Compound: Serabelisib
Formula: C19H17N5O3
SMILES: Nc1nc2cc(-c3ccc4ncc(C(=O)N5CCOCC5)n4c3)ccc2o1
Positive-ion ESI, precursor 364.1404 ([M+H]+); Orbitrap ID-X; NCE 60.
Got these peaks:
> 30 %:
70.0286 251.0927 277.0721
5–30 %:
42.0338 114.0548 168.0443 210.0662 222.0662 228.0768 249.0771 279.0879 364.1401
≤ 5 %:
45.0335 86.0599 179.0605 250.0852
